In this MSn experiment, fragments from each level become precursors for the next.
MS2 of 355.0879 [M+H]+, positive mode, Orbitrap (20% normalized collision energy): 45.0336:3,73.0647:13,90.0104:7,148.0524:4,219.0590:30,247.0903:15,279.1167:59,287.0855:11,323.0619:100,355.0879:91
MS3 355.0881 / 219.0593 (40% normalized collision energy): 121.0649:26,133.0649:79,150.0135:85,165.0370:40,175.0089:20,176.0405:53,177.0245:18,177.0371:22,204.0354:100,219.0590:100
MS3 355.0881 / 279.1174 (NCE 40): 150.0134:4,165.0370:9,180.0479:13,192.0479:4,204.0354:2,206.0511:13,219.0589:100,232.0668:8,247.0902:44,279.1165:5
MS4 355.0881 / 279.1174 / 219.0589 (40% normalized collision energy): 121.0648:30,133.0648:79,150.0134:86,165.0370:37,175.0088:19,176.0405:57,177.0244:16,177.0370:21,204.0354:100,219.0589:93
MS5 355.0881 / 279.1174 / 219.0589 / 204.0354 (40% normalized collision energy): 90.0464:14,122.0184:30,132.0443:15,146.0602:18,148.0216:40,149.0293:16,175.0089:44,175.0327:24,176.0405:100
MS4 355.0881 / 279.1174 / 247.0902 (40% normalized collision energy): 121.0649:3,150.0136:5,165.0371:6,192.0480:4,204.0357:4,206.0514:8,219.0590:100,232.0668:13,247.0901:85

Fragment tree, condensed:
C16H20ClN2O3S+, minus C5H9ClO2 gives C11H11N2OS+
C16H20ClN2O3S+, minus C2HClO gives C14H19N2O2S+, minus C3H8O gives C11H11N2OS+, minus CH3 gives C10H8N2OS+
C16H20ClN2O3S+, minus C2HClO gives C14H19N2O2S+, minus CH4O gives C13H15N2OS+
1. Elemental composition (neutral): C16H19ClN2O3S
2. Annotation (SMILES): COCCCN(C(=O)CCl)c1nc(-c2ccc(OC)cc2)cs1
